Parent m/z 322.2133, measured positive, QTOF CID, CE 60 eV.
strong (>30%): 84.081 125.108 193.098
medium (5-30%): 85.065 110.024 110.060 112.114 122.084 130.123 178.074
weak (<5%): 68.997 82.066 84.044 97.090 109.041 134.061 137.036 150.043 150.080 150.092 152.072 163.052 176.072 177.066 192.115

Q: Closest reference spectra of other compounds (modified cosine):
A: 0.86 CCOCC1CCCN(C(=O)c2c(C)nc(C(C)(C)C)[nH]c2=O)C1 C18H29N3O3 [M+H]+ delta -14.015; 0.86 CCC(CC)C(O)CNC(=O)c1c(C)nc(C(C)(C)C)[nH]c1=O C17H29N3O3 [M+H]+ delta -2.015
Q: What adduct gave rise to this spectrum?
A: [M+H]+
Q: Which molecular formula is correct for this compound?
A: C17H27N3O3
Q: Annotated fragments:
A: 193.098 C10H13N2O2+, 125.108 C7H13N2+, 84.081 C5H10N+
Q: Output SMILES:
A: CCN(CC1CCCO1)C(=O)c1c(C)nc(C(C)(C)C)[nH]c1=O
